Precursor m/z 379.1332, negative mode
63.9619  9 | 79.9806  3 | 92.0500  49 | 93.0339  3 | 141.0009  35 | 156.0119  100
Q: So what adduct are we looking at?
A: [M-H]-
Q: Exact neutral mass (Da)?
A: 380.1406
Q: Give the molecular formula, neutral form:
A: C18H24N2O5S
Q: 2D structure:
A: C=CCC(C)NC(=O)C1CCN(S(=O)(=O)c2ccc(C(=O)O)cc2)CC1
Q: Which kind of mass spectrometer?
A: Orbitrap ID-X
Q: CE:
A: NCE 60%
